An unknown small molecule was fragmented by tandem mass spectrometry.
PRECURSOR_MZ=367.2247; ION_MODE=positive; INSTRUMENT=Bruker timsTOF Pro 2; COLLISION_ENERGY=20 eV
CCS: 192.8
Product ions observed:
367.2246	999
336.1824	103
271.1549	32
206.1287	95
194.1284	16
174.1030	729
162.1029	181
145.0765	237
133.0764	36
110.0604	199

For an [M+H]+ ion, the uncharged species has mass 367.2247 - 1.0073 = 366.2174 Da.
Exam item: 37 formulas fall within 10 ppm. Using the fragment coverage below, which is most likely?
C17H27FN6O2 -1.4 ppm, 98%
C20H26N6O +1.7 ppm, 100%
C18H31N4O2P -2.8 ppm, 98%
C19H31ClN4O -3.3 ppm, 98%
Candidate C20H26N6O preferred (+1.7 ppm, RDBE 11); candidates such as C17H27FN6O2 achieve the same coverage only with more heteroatom kinds.
With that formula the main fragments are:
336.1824 C19H22N5O+, loss of methylamine (CH5N)
271.1549 C15H19N4O+, loss of C5H8N2
206.1287 C11H16N3O+, loss of C9H11N3
174.1030 C10H12N3+, loss of C10H15N3O
162.1029 C9H12N3+, loss of C11H15N3O
145.0765 C9H9N2+, loss of C11H18N4O
133.0764 C8H9N2+, loss of C12H18N4O
110.0604 C6H8NO+, loss of C14H19N5
Observed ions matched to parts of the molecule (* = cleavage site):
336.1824 *C(=O)CC(CNCc1nc2ccccc2n1C)C(*)c1cnn(C)c1C
271.1549 *C1C(CNCc2nc3ccccc3n2C)CC(=O)N1C
206.1287 *CC1CC(=O)N(C)C1c1cnn(C)c1C
174.1030 *CNCc1nc2ccccc2n1C
All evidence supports C20H26N6O with the connectivity Cc1c(C2C(CNCc3nc4ccccc4n3C)CC(=O)N2C)cnn1C.
A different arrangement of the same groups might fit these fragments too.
